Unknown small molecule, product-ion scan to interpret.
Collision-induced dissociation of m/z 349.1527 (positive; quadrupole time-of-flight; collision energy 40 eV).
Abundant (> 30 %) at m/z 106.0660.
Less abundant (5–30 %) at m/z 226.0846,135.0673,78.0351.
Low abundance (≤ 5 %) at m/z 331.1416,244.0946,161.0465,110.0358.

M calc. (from [M+H]+): 349.1527 - 1.0073 = 348.1454 Da
Considering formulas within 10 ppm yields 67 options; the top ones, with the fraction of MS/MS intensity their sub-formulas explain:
C15H25ClN2O5 +0.6 ppm, 100%
C17H16N8O +2.1 ppm, 100%
C21H20N2O3 -5.7 ppm, 100%
C16H20N4O5 +5.9 ppm, 100%
Fragment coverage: C17H16N8O equals C21H20N2O3. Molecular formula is C17H16N8O (+2.1 ppm, RDBE 14).
Assign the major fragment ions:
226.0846 C10H8N7+, loss of C7H9NO
135.0673 C6H7N4+, loss of C11H10N4O
106.0660 C7H8N+, loss of C10H9N7O
78.0351 C5H4N+, loss of C12H13N7O
Interpreted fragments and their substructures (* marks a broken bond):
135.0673 *c1nc2nccc(C)n2n1
106.0660 *CCc1ccccn1
78.0351 *c1ccccn1
Structure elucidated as Cc1ccnc2nc(C(=O)Nc3ccn(CCc4ccccn4)n3)nn12; its formula is C17H16N8O.
